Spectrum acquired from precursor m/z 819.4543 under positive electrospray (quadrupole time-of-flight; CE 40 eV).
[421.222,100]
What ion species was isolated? [2M+Na]+. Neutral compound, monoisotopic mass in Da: 398.2318. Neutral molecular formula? C22H30N4O3. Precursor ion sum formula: C44H60N8NaO6+. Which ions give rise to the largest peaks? 421.222 C22H30N4NaO3+.
